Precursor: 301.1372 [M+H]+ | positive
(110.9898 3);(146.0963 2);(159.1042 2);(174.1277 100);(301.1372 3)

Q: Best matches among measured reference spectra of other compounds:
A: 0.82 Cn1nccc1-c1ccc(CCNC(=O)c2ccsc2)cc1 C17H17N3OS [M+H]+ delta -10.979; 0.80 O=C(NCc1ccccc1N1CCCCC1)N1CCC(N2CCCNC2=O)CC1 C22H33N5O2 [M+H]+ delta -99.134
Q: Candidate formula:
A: C17H20N2OS
Q: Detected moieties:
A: amide, aniline nitrogen, benzene ring, thiophene
Q: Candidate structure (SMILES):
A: CN1CCCc2cc(CCNC(=O)c3cccs3)ccc21
Q: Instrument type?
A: Orbitrap ID-X
Q: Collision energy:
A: 30% (normalized)
